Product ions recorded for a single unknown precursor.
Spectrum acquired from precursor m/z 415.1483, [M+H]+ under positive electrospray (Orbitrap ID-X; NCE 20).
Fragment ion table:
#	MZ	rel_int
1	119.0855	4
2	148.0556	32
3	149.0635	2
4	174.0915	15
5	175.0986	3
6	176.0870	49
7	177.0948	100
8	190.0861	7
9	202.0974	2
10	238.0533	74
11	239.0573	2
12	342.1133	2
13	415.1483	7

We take [M+H]+, so the intact neutral weighs 415.1483 - 1.0073 = 414.1410 Da.
89 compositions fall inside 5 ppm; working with C22H23FN2O3S (-0.8 ppm; RDBE 12).
Breaking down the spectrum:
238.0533 C11H12NO3S+, loss of C11H12FN
176.0870 C11H11FN+, loss of C11H13NO3S
174.0915 C11H12NO+, loss of C11H12FNO2S
148.0556 C9H7FN+, loss of C13H17NO3S
119.0855 C9H11+, loss of C13H13FN2O3S
Candidate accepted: CC(=O)N1c2ccc(S(=O)(=O)N3CC4(CCC4)c4c(F)cccc43)cc2CC1C, C22H23FN2O3S.
